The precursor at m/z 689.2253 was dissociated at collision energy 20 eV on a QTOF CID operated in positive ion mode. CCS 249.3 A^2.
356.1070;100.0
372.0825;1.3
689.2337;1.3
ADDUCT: [2M+Na]+
FORMULA: C18H17F2NO3
PRECURSOR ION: C36H34F4N2NaO6+
RDBE: 10
